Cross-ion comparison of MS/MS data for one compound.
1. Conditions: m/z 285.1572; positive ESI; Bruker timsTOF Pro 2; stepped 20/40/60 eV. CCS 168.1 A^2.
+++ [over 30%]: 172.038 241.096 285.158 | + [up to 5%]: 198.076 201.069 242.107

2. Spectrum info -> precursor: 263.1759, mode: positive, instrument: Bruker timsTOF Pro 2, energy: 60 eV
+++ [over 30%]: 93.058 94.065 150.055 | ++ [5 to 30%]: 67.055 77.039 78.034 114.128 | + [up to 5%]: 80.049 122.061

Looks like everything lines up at 262.1680 from 285.1572 as [M+Na]+; 262.1686 from 263.1759 as [M+H]+ neutral.
formula: C15H22N2O2
fragments: from the [M+H]+ precursor, 150.055 C8H8NO2+; 94.065 C6H8N+; 93.058 C6H7N+; 78.034 C5H4N+; 67.055 C5H7+
smiles: Cc1cc(C)c(C(=O)N2CCCCCCC2)c(=O)[nH]1
